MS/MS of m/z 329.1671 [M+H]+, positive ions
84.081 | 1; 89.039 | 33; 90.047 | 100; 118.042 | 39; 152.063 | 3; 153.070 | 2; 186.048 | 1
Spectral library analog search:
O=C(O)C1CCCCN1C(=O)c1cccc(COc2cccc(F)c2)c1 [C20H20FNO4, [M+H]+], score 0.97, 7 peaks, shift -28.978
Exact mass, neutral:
328.1587
Possible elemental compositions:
C13H27Cl2FN4 (+0.4 ppm), C19H21FN2O2 (+3.4 ppm), C12H29N2O4PS (+3.8 ppm), C22H20N2O (+6.9 ppm), C12H18F2N8O (+8.1 ppm); 42 CHNOPSFCl formulas within 10 ppm
Formula:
C19H21FN2O2
Key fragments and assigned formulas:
90.047 C7H6+; 89.039 C7H5+
Candidate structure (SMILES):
NC1CCCN(C(=O)c2cccc(COc3cccc(F)c3)c2)C1
Instrument:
Bruker timsTOF Pro 2
CE:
60 eV
